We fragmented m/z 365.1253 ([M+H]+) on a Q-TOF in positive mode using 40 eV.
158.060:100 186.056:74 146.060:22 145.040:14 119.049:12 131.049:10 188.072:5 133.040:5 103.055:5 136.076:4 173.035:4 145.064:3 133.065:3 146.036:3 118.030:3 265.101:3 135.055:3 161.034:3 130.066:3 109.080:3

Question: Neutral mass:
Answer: 364.1172
Question: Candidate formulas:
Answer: C14H25ClF3O3P (-0.5 ppm), C19H16N4O4 (+2.4 ppm), C11H20N6O6S (+4.2 ppm), C15H28Cl2F2OS (-7.1 ppm), C10H26Cl2N6O2S (-9.5 ppm); 111 CHNOPSFCl formulas within 10 ppm
Question: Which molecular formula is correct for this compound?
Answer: C19H16N4O4
Question: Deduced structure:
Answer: NC(=O)Nc1cccc(NC(=O)c2cc(-c3ccc4c(c3)CCO4)no2)c1
Question: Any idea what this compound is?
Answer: N-[3-(carbamoylamino)phenyl]-3-(2,3-dihydro-1-benzofuran-5-yl)-1,2-oxazole-5-carboxamide
